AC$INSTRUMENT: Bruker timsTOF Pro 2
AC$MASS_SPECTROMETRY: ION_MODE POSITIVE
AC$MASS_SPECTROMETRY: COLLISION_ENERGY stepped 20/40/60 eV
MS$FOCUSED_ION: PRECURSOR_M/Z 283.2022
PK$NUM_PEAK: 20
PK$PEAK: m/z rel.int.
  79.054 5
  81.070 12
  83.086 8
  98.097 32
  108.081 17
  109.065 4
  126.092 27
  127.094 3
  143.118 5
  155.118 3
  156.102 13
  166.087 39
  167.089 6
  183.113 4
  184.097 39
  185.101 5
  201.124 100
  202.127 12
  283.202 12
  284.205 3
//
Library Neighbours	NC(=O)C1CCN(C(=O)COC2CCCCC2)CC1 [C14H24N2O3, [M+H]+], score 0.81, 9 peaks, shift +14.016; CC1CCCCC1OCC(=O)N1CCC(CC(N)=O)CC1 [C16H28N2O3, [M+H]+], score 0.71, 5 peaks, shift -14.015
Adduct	[M+H]+
Neutral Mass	282.1943
Formula	C15H26N2O3
Fragments	201.124 C9H17N2O3+; 184.097 C9H14NO3+; 166.087 C9H12NO2+; 126.092 C7H12NO+; 98.097 C6H12N+
Rdbe	4
Smiles	O(CC(=O)N1CC(C(N)=O)CCC1C)C1CCCCC1
